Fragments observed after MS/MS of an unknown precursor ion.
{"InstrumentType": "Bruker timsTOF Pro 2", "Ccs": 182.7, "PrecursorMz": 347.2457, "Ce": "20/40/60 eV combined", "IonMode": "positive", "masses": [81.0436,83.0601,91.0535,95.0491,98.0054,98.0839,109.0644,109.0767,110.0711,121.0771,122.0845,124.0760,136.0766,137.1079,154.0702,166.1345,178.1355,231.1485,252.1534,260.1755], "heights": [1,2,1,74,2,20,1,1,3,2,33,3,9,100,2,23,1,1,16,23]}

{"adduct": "[M+H]+", "formula": "C19H30N4O2", "smiles": "Cc1ccc(C(CNCc2c[nH]nc2C(C)(C)C)N2CCOCC2)o1"}
